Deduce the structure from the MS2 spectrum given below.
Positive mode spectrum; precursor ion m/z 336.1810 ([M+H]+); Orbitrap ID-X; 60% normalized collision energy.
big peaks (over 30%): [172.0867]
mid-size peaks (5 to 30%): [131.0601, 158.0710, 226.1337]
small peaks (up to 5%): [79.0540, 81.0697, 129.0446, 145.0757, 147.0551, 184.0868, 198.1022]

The [M+H]+ assignment implies a neutral mass of 336.1810 - 1.0073 = 335.1737 Da.
5 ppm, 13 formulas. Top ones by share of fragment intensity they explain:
C11H25N7O3S -0.7 ppm, 12%
C11H22F5N5O -2.2 ppm, 11%
C19H21N5O -2.6 ppm, 100%
C11H23ClFN9 -3.5 ppm, 15%
C12H26N5O4P +4.4 ppm, 12%
Given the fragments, C19H21N5O is the most plausible formula (-2.6 ppm; RDBE 12).
Candidate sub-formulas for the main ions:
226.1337 C14H16N3+, loss of C5H6N2O
198.1022 C12H12N3+, loss of C7H10N2O
172.0867 C10H10N3+, loss of C9H12N2O
158.0710 C9H8N3+, loss of C10H14N2O
147.0551 C8H7N2O+, loss of C11H15N3
131.0601 C8H7N2+, loss of C11H15N3O
81.0697 C6H9+, loss of C13H13N5O
The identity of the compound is Cc1cnc(OCC2CCCN(c3cnc4ccccc4n3)C2)nc1, formula C19H21N5O.
